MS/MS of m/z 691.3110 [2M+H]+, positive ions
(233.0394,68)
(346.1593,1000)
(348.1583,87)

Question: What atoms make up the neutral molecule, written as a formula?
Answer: C18H23N3O2S
Question: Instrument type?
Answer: Bruker timsTOF Pro 2
Question: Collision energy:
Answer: 40 eV
Question: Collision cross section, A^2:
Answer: 254.7
